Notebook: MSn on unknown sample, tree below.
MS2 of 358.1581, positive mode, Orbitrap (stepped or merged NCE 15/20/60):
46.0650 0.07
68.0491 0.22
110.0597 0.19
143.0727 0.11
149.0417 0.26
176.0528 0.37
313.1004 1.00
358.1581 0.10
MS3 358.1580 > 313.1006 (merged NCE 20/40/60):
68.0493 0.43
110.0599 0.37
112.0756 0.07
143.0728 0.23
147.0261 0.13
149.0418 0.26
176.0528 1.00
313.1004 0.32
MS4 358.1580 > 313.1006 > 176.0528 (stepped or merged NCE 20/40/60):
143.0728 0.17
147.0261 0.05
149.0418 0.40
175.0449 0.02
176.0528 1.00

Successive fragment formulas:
C19H24N3O2S+ -(C2H7N)-> C17H17N2O2S+ -(C7H7NO2)-> C10H10NS+
Adduct	[M+H]+
Formula	C19H23N3O2S
Smiles	Cc1noc(C)c1CC(=O)NCC(c1csc2ccccc12)N(C)C
